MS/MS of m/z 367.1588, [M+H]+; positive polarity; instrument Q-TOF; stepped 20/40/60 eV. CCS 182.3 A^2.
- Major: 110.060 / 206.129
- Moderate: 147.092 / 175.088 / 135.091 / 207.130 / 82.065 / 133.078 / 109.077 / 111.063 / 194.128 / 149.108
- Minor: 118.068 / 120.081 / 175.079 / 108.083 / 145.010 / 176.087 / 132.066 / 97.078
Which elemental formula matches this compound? C17H20F2N4O3. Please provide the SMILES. C(=O)(NCC1CC(=O)N(C)C1c1cnn(C)c1C)c1ccc(C(F)F)o1.
